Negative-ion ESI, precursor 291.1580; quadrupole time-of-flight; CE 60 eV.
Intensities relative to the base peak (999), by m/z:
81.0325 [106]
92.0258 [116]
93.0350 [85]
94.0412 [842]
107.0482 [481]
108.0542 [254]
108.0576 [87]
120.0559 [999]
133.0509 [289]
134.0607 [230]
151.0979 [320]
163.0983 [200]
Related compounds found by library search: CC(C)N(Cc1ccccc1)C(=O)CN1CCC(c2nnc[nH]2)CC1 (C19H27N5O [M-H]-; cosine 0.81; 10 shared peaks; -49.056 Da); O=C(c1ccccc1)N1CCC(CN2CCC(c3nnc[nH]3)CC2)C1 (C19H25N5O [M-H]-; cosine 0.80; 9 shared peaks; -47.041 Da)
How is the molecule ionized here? [M-H]-
Neutral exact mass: 292.1648
Candidate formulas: C13H20N6O2 (+1.7 ppm), C13H28N2OS2 (+3.3 ppm), C21H21F (+8.7 ppm); 18 CHNOPSFCl formulas within 10 ppm
Determine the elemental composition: C13H20N6O2
Formula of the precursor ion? C13H19N6O2-
Name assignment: 4-{2-[4-(4H-1,2,4-triazol-3-yl)piperidin-1-yl]acetyl}piperazin-2-one
SMILES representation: O=C1CN(C(=O)CN2CCC(c3nnc[nH]3)CC2)CCN1
